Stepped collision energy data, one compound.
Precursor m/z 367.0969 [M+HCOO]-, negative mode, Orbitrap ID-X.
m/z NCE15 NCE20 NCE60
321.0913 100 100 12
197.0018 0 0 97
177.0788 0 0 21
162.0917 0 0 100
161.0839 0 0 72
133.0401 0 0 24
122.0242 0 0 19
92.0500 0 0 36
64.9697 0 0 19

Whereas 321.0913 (C15H17N2O4S-) is the most intense fragment under gentle conditions, 162.0917 (C10H12NO-) prevails under harsh ones.
From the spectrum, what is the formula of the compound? C15H18N2O4S. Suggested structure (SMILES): CCCC(=O)Nc1ccc(S(=O)(=O)NCc2ccco2)cc1.
